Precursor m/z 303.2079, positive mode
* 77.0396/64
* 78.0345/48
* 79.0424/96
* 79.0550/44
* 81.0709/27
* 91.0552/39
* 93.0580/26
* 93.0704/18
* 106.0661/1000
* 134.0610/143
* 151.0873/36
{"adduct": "[M+H]+", "neutral_mass": "302.1994", "formula": "C18H26N2O2", "precursor_ion": "C18H27N2O2+", "fragments": "134.0610 C8H8NO+; 106.0661 C7H8N+; 79.0424 C5H5N+; 78.0345 C5H4N+; 77.0396 C6H5+", "groups": "amide; pyridine", "smiles": "c1ccncc1C(C)C(=O)NC1CCOC2(CCCCC2)C1", "instrument": "Bruker timsTOF Pro 2", "collision_energy": "60 eV"}
